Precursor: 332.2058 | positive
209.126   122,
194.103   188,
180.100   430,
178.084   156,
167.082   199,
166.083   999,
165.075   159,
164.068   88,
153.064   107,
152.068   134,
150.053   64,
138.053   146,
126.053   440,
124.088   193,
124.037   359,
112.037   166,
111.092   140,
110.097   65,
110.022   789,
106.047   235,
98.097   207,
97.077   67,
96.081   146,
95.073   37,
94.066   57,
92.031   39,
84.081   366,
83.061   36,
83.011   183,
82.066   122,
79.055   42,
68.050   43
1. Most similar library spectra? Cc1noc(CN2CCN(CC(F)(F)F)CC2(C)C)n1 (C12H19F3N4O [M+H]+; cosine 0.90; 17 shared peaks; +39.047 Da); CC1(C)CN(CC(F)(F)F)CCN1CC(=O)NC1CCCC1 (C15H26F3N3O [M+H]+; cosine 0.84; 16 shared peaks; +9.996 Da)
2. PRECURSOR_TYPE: [M+H]+
3. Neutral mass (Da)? 331.1984
4. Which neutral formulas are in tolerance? C15H24F3N5 (+0.4 ppm), C17H30FNO2S (+1.2 ppm), C9H26FN7O5 (+1.7 ppm), C13H26FN7S (+9.3 ppm), C12H28F3N5S (-9.7 ppm); 18 CHNOPSFCl formulas within 10 ppm
5. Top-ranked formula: C15H24F3N5
6. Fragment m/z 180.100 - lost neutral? C7H12N4
7. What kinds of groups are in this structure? tertiary amine; piperazine; trifluoromethyl
8. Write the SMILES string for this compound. Cn1c(CN2CCN(CC(F)(F)F)CC2(C)C)nnc1C1CC1
9. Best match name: 1-[(5-cyclopropyl-4-methyl-4H-1,2,4-triazol-3-yl)methyl]-2,2-dimethyl-4-(2,2,2-trifluoroethyl)piperazine
10. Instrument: Bruker timsTOF Pro 2
11. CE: 60 eV
12. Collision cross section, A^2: 180.1
